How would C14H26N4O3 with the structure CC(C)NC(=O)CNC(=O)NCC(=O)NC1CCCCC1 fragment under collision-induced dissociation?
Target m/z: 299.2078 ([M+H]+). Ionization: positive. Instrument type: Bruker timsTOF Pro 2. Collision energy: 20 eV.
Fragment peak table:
157.1343=1.00;117.1031=0.59;183.1137=0.54;143.0822=0.27;240.1346=0.23;200.1035=0.19;281.1980=0.08;172.1089=0.07;212.1397=0.07;100.1131=0.06;101.0353=0.06;299.2081=0.04;158.0568=0.02
